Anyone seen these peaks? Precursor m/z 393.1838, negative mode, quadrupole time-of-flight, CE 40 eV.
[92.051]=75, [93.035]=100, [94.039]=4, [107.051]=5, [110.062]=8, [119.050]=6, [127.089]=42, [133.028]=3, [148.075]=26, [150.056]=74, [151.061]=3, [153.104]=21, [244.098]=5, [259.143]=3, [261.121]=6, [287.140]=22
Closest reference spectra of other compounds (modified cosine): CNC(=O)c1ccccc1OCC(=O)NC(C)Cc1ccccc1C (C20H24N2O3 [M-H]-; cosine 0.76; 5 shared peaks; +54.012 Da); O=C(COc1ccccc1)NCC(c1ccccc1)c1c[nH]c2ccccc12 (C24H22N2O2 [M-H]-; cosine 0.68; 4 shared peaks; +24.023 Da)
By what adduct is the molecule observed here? [M-H]-
Anyone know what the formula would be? C23H26N2O4
Which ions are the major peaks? 287.140 C16H19N2O3-; 153.104 C8H13N2O-; 150.056 C8H8NO2-; 127.089 C6H11N2O-; 119.050 C8H7O-; 110.062 C6H8NO-; 93.035 C6H5O-; 92.051 C6H6N-
Which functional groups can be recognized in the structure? amide; benzene ring; piperidine
Predicted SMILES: O=C(NC1COc2ccccc2C1)C1CCN(C(=O)COc2ccccc2)CC1
Can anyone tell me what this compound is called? N-(3,4-dihydro-2H-1-benzopyran-3-yl)-1-(2-phenoxyacetyl)piperidine-4-carboxamide
